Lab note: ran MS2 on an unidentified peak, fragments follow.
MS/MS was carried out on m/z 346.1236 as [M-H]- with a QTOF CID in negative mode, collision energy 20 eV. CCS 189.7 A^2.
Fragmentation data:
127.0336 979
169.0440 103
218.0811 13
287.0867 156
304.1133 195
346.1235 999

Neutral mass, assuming [M-H]-: 346.1236 + 1.0073 = 347.1309 Da.
Formula: C17H21N3O3S, +1.5 ppm, RDBE 9 (one of 71 candidates at 10 ppm).
Assign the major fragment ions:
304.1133 C15H18N3O2S-, loss of ketene (C2H2O)
287.0867 C15H15N2O2S-, loss of C2H5NO
169.0440 C7H9N2OS-, loss of C10H11NO2
127.0336 C5H7N2S-, loss of C12H13NO3
Fragment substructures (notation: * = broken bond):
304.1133 *NC(CC(=O)Nc1nc(C)c(C)s1)c1ccc(OC)cc1
287.0867 *C(CC(=O)Nc1nc(C)c(C)s1)c1ccc(OC)cc1
169.0440 *CC(=O)Nc1nc(C)c(C)s1
127.0336 *Nc1nc(C)c(C)s1
What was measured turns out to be N(C(=O)CC(NC(C)=O)c1ccc(OC)cc1)c1nc(C)c(C)s1, i.e. C17H21N3O3S.
